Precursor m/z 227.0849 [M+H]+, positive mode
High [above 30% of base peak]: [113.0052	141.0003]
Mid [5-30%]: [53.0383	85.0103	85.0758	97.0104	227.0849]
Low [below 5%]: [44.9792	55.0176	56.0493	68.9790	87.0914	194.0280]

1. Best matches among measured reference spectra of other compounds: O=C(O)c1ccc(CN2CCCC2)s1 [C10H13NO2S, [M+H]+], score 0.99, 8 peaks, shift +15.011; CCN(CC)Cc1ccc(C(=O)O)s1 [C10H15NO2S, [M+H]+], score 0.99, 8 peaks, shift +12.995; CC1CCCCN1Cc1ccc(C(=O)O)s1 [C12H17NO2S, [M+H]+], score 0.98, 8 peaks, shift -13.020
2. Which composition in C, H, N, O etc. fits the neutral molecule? C10H14N2O2S
3. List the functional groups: carboxylic acid, secondary amine, tertiary amine, piperazine, thiophene
4. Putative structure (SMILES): C(=O)(O)c1ccc(CN2CCNCC2)s1
5. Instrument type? Orbitrap ID-X
6. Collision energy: stepped or merged NCE 20/30/60
